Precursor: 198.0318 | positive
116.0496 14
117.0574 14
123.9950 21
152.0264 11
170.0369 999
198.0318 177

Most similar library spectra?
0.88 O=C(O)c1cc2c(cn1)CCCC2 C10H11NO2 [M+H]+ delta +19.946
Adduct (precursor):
[M+H]+
Molecule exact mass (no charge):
197.0244
Which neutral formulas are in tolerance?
C9H8ClNO2 (+0.8 ppm), C8H8NO3P (+1.7 ppm), C6H9ClFNO3 (-5.0 ppm); 5 CHNOPSFCl formulas within 5 ppm
Assigned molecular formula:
C9H8ClNO2
Formula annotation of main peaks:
170.0369 C8H9ClNO+
Report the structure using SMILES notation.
c1(Cl)cnc(C(=O)O)cc1C1CC1
Instrument:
Orbitrap ID-X
Energy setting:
NCE 30%
